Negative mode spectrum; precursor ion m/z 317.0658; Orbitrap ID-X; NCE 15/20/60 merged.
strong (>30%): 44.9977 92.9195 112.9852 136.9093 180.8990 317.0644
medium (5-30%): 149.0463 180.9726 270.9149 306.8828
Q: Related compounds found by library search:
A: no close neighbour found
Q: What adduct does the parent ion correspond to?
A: [M+Cl]-
Q: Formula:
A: C11H14N4O5
Q: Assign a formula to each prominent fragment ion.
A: 149.0463 C6H5N4O-
Q: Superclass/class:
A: Purine nucleosides
Q: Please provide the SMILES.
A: Cn1cnc2c(ncn2C2OC(CO)C(O)C2O)c1=O
Q: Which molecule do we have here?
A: 1-Methylinosine
